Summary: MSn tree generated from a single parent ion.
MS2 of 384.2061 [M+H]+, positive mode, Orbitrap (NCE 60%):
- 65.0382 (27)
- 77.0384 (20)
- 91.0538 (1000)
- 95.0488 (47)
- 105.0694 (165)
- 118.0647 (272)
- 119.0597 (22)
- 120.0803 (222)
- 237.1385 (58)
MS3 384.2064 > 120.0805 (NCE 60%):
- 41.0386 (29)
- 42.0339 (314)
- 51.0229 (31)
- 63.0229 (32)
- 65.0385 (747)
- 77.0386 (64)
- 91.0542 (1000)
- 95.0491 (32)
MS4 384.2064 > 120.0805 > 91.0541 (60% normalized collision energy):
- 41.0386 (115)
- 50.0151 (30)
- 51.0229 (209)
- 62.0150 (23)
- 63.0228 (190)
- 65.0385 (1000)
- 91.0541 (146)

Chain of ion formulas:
C25H26N3O+ -(C17H16N2O)-> C8H10N+ -(CH3N)-> C7H7+
1. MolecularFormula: C25H25N3O
2. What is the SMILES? c1cc(C2N(Cc3ccccc3)CC(=O)N2N=C(C)c2ccccc2)ccc1C
3. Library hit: 1-benzyl-2-(4-methylphenyl)-3-[(1-phenylethylidene)amino]-4-imidazolidinone
